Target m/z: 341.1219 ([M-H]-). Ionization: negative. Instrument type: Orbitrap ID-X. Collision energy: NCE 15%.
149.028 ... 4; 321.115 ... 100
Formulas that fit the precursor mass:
C18H16F2N4O (-0.1 ppm), C10H18ClF3N8 (-1.0 ppm), C8H14F4N10O (+1.0 ppm), C12H21ClF6N2 (-1.7 ppm), C13H28ClN2O2PS (-1.7 ppm); 35 CHNOPSFCl formulas within 5 ppm
Which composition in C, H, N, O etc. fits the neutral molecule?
C18H16F2N4O
Product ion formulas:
321.115 C18H14FN4O-
Annotated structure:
Cn1cc(-c2cc(CNC(=O)Cc3ccc(F)cc3F)ccn2)cn1
